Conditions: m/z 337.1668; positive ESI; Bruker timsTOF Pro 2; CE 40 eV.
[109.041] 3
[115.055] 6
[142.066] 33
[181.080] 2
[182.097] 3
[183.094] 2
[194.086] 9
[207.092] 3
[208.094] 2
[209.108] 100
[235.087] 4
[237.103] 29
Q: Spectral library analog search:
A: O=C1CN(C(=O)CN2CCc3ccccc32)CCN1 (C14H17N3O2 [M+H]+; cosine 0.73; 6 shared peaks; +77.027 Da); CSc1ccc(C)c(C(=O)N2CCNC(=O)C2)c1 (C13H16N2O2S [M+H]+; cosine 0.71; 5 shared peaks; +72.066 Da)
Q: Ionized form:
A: [M+H]+
Q: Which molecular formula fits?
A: C19H20N4O2
Q: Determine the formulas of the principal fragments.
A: 209.108 C14H13N2+, 207.092 C14H11N2+, 194.086 C13H10N2+, 142.066 C10H8N+
Q: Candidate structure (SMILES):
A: C1CC1c1noc(C2CCN(c3nc4ccccc4cc3CO)C2)n1
